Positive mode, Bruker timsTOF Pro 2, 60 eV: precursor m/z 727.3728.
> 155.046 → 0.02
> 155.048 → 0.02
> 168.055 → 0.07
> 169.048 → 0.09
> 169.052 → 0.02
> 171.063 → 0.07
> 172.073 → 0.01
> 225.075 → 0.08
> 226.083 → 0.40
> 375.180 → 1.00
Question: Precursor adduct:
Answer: [2M+Na]+
Question: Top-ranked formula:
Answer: C20H24N4O2
Question: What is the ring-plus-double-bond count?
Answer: 11
Question: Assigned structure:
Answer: CC(Oc1cccc(C(C)(C)C)c1)C(=O)NCc1nnc2ccccn12
